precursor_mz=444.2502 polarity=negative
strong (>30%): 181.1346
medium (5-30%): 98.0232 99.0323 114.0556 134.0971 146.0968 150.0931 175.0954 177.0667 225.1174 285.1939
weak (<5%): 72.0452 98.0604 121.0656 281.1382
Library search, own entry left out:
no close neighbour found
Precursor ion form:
[M+HCOO]-
Exact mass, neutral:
399.2522
Formula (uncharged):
C23H33N3O3
Fragmentation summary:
181.1346 C10H17N2O-; 177.0667 C9H9N2O2-; 150.0931 C9H12NO-; 146.0968 C10H12N-; 134.0971 C9H12N-; 114.0556 C5H8NO2-; 99.0323 C4H5NO2-; 98.0232 C4H4NO2-
Annotation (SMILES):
CC(=O)NCC12CC(C(=O)NC(C)c3cc(C)cc(C)c3)(C1)C1(CCNCC1)O2
Which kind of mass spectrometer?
Bruker timsTOF Pro 2
Energy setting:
60 eV
CCS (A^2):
215.8
